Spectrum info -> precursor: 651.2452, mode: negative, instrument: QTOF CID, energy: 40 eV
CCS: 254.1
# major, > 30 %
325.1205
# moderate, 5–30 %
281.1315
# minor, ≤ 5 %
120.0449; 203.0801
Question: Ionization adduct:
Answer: [2M-H]-
Question: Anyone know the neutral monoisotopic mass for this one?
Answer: 326.1267
Question: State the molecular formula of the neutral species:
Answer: C18H18N2O4
Question: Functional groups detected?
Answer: carboxylic acid; amide; benzene ring; pyridine
Question: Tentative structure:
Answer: O=C(O)c1cccc(C(=O)NC2CCCOC2c2ccncc2)c1
Question: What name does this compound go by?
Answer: 3-{[(2R,3S)-2-(pyridin-4-yl)oxan-3-yl]carbamoyl}benzoic acid
